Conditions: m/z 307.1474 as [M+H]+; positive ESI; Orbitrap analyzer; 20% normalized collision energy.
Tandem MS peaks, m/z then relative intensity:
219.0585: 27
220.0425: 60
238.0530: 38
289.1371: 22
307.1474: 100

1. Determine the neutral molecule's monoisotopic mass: 306.1402
2. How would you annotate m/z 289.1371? C16H21N2OS+
3. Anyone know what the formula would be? C16H22N2O2S
4. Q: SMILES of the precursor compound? CCn1ccc2sc(C)c(C(=O)NCCC(C)C)c2c1=O
